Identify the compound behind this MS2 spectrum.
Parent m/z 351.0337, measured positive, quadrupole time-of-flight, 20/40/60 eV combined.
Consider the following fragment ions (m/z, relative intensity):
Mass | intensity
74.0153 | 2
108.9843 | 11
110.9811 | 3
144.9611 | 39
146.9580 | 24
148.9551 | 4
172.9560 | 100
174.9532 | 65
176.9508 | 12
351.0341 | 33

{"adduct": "[M+H]+", "neutral_mass": "350.0259", "precursor_ion": "C13H17Cl2N2O3S+", "fragments": "172.9560 C7H3Cl2O+; 144.9611 C6H3Cl2+; 108.9843 C6H2Cl+", "formula": "C13H16Cl2N2O3S", "rdbe": "6", "groups": "amide; sulfonamide; benzene ring; aryl chloride", "smiles": "CS(=O)(=O)N1CCCN(C(=O)c2cccc(Cl)c2Cl)CC1"}
